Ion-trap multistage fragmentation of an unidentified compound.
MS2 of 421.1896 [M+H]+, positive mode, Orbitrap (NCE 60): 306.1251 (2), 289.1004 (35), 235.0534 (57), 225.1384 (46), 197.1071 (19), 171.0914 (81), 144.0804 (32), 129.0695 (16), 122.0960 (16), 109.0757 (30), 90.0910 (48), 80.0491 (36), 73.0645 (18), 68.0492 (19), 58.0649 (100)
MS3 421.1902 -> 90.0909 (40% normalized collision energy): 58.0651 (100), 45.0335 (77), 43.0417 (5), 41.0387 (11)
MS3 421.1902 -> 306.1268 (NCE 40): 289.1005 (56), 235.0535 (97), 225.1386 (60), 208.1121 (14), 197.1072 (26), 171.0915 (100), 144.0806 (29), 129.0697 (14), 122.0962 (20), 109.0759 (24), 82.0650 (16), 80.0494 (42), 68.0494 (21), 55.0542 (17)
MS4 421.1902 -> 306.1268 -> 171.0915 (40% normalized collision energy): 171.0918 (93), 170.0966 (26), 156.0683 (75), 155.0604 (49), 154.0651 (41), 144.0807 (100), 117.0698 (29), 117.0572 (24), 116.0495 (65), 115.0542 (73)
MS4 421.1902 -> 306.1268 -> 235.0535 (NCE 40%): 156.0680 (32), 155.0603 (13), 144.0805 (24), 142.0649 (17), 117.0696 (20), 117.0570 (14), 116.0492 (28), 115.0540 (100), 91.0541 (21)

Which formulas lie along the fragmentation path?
C20H29N4O4S+ -(C16H17N3O3S)-> C4H12NO+
C20H29N4O4S+ -(C5H9NO2)-> C15H20N3O2S+ -(C4H9NO2S)-> C11H11N2+
C20H29N4O4S+ -(C5H9NO2)-> C15H20N3O2S+ -(C4H9N)-> C11H11N2O2S+
{"formula": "C20H28N4O4S", "name": "1-(3-METHOXYPROPYL)-3-[1-(4-METHYL-1,1-DIOXIDO-5-PHENYL-3-ISOTHIAZOLYL)-4-PIPERIDINYL]UREA", "smiles": "COCCCNC(=O)NC1CCN(C2=NS(=O)(=O)C(c3ccccc3)=C2C)CC1"}
